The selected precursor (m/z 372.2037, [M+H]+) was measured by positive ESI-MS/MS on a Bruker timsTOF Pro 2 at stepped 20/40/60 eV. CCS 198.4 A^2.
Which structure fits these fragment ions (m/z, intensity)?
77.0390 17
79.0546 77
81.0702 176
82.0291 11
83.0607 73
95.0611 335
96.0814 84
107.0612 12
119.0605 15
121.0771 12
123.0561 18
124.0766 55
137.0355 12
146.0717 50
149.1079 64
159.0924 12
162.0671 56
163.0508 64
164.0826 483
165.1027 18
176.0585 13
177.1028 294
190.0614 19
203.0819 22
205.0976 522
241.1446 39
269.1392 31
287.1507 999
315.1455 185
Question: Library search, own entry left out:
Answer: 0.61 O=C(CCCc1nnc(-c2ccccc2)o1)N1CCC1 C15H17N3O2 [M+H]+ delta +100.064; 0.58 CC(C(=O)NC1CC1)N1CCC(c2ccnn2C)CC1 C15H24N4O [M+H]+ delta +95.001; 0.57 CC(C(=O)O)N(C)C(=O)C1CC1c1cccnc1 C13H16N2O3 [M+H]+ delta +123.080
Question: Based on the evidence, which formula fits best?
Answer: C19H25N5O3
Question: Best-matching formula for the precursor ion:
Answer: C19H26N5O3+
Question: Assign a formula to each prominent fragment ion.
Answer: 287.1507 C15H19N4O2+, 205.0976 C11H13N2O2+, 164.0826 C8H10N3O+
Question: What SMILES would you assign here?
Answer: C=CCNC(=O)C1(NC(=O)c2cc(Cn3cc(C)cn3)on2)CCCCC1
Question: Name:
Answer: 5-[(4-methyl-1H-pyrazol-1-yl)methyl]-N-{1-[(prop-2-en-1-yl)carbamoyl]cyclohexyl}-1,2-oxazole-3-carboxamide
